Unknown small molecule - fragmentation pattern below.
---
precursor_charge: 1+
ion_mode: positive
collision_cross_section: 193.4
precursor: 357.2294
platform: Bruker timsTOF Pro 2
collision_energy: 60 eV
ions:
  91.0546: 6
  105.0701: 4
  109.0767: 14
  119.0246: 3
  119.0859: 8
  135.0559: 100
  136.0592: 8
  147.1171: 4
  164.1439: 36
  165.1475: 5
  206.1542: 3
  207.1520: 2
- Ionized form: [M+H]+
- Neutral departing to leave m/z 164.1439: C9H11N3O2
- Elemental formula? C20H28N4O2
- SMILES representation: CC(=O)NC1(CNC(=O)Nc2ccnc(C)c2)C2CC3CC(C2)CC1C3
